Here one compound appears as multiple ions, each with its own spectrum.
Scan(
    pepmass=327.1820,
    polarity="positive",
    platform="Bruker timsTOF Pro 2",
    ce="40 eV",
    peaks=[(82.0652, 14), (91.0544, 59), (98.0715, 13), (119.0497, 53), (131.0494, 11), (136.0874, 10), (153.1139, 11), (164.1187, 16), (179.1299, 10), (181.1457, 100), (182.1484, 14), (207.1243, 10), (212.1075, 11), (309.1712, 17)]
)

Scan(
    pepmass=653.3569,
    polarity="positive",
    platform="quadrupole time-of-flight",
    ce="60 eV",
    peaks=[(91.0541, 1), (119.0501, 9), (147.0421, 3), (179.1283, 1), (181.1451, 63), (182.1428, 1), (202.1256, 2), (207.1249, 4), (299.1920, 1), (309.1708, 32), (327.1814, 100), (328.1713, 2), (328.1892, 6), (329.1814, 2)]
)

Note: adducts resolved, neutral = 326.1747 from 327.1820 as [M+H]+, 326.1748 from 653.3569 as [2M+H]+.
Q: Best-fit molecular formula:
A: C18H22N4O2
Q: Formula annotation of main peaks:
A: from the [M+H]+ precursor, 309.1712 C18H21N4O+, 181.1457 C9H17N4+, 164.1187 C9H14N3+, 119.0497 C8H7O+, 91.0544 C7H7+
Q: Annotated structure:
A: CCn1cnnc1C1CCN(C(=O)C2Cc3ccccc3O2)CC1
